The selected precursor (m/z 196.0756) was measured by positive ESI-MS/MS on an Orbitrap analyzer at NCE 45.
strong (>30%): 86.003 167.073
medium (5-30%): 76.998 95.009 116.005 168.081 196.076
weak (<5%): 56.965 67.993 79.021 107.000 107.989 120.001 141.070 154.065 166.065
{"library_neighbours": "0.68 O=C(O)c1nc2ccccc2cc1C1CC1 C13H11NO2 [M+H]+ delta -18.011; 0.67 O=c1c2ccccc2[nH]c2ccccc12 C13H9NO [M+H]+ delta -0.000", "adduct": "[M+H-H2O]+", "formula": "C13H11NO2", "fragments": "168.081 C12H10N+; 167.073 C12H9N+; 166.065 C12H8N+", "neutral_losses": "CO (carbon monoxide) to 168.081, CH2O (formaldehyde) to 166.065", "smiles": "O=C(O)C1(c2nccc3ccccc23)CC1"}
